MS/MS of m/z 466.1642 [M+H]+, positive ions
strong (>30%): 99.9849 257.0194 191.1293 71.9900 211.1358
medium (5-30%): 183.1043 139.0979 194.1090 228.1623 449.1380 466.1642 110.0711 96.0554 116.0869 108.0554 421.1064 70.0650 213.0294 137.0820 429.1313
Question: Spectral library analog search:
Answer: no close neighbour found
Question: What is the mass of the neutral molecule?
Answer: 465.1559
Question: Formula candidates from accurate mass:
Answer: C15H34ClFN5O2PS2 (+1.1 ppm), C24H32ClNO2S2 (+1.3 ppm), C20H22F3N7OS (+2.3 ppm), C33H23NS (+3.9 ppm), C13H26ClF2N7O7 (+4.1 ppm); 123 CHNOPSFCl formulas within 5 ppm
Question: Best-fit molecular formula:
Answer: C20H22F3N7OS
Question: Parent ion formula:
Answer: C20H23F3N7OS+
Question: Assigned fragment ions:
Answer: 211.1358 C10H16FN4+; 194.1090 C10H13FN3+; 191.1293 C10H15N4+; 183.1043 C8H12FN4+; 139.0979 C6H11N4+
Question: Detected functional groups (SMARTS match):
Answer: amide; primary amine; benzene ring; pyrazole; thiazole; aryl fluoride
Question: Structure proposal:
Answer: C1(N)CCN(c2c(NC(=O)c3nc(-c4c(F)cccc4F)sc3N)cnn2C)CCC1F
Question: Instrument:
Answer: Orbitrap ID-X
Question: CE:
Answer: merged NCE 20/30/60
